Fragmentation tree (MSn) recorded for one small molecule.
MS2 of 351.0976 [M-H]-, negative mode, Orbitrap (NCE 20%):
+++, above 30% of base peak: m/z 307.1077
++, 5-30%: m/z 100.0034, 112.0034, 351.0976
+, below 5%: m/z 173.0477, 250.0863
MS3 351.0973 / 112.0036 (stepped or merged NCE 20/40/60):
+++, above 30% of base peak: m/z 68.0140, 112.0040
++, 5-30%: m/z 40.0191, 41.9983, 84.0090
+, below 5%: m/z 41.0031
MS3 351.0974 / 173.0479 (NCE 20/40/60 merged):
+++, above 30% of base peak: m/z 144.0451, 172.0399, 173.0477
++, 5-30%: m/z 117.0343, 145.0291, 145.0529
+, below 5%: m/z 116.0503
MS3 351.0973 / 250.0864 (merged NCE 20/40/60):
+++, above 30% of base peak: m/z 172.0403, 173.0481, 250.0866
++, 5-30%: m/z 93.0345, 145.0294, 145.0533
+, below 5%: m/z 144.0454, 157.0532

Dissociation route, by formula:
C19H15N2O5-, minus C9H8NO3 gives C10H7NO2-
C19H15N2O5-, minus C3H3NO3 gives C16H12NO2-
Q: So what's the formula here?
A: C19H16N2O5
Q: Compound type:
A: Amino acids, peptides, and analogues
Q: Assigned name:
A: Roxadustat
Q: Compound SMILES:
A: Cc1nc(C(=O)NCC(=O)O)c(O)c2ccc(Oc3ccccc3)cc12
